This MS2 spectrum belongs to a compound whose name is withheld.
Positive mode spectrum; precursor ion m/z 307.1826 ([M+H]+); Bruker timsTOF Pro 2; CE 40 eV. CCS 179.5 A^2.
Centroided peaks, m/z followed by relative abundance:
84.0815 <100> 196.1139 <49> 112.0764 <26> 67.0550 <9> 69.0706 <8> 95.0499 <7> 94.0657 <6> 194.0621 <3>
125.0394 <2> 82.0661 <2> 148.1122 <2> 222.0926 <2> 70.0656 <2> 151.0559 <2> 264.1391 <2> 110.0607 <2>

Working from [M+H]+: M = 307.1826 - 1.0073 = 306.1753 Da.
Elemental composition C17H23FN2O2 (+3.2 ppm, RDBE 7), picked from 20 formulas within 10 ppm.
Interpretation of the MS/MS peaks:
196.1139 C11H15FNO+, loss of C6H9NO
112.0764 C6H10NO+, loss of C11H14FNO
94.0657 C6H8N+, loss of C11H16FNO2
84.0815 C5H10N+, loss of C12H14FNO2; tetrahydropyridinium (piperidine type)
69.0706 C5H9+, loss of C12H15FN2O2
67.0550 C5H7+, loss of C12H17FN2O2
Observed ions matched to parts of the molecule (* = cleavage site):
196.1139 *N1CCC(Oc2ccc(F)cc2)CC1
112.0764 *C(=O)C1CCCC1N
84.0815 *C1CCCC1N
69.0706 *C1CCCC1*
Identified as NC1CCCC1C(=O)N1CCC(Oc2ccc(F)cc2)CC1 (molecular formula C17H23FN2O2).
Stereo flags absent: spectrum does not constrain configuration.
